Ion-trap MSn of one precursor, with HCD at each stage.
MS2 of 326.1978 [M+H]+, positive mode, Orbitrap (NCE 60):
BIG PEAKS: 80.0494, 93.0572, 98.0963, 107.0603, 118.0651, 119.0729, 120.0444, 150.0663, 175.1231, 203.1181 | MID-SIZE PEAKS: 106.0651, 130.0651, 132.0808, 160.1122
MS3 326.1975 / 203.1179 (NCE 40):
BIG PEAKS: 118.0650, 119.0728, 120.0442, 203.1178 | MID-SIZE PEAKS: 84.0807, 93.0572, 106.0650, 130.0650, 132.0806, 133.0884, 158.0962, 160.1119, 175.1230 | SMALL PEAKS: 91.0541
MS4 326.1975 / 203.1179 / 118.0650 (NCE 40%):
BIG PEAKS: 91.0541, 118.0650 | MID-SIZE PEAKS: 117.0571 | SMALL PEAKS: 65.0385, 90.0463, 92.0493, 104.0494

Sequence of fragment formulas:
C18H24N5O+, minus C6H9N3 gives C12H15N2O+, minus C4H7NO gives C8H8N+
{"formula": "C18H23N5O", "smiles": "Cc1nccc(CNC(=O)N2CCCCCC2c2ccncc2)n1"}
